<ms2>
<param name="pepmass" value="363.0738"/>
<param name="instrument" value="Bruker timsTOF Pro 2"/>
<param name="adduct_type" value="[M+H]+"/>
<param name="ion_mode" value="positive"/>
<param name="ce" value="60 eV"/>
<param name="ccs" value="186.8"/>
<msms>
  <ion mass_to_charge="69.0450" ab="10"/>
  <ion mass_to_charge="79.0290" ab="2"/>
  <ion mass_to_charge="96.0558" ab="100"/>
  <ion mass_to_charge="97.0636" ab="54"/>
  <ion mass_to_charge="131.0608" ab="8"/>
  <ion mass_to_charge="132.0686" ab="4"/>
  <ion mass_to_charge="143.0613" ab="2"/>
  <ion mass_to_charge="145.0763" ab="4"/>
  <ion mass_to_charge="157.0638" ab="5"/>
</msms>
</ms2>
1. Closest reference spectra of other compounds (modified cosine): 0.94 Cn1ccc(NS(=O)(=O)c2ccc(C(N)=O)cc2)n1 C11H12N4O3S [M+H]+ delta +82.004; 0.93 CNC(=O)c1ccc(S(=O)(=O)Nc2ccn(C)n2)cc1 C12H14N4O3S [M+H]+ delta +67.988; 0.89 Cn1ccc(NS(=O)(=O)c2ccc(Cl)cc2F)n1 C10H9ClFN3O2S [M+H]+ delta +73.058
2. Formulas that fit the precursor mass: C13H13F3N4O3S (+1.3 ppm), C12H18ClF3N2O3S (-3.7 ppm), C17H11N6O2P (-4.4 ppm); 151 CHNOPSFCl formulas within 10 ppm
3. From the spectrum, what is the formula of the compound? C13H13F3N4O3S
4. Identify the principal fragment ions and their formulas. 96.0558 C4H6N3+, 69.0450 C3H5N2+
5. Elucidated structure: Cn1ccc(NS(=O)(=O)c2ccc(C(=O)NCC(F)(F)F)cc2)n1
6. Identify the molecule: 4-[(1-methyl-1H-pyrazol-3-yl)sulfamoyl]-N-(2,2,2-trifluoroethyl)benzamide
